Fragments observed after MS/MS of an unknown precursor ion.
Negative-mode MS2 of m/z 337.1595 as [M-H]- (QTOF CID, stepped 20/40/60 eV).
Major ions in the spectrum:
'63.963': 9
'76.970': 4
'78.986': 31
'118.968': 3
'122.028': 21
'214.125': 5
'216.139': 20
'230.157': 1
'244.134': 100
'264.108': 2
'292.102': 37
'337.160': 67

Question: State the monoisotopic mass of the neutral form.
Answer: 338.1664
Question: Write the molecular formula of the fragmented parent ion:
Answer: C17H25N2O3S-
Question: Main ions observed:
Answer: 292.102 C15H18NO3S-; 216.139 C14H18NO-; 214.125 C14H16NO-; 122.028 C3H8NO2S-; 78.986 CH3O2S-; 76.970 CHO2S-; 63.963 O2S-
Question: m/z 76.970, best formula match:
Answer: CHO2S-
Question: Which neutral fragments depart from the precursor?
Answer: C2H7N (dimethylamine or ethylamine) to 292.102
Question: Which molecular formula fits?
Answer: C17H26N2O3S
Question: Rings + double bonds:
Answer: 6
Question: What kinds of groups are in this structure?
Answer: amide; sulfonamide; benzene ring
Question: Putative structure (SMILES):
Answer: CN(C)S(=O)(=O)CC(=O)NCC1CCC(c2ccccc2)CC1
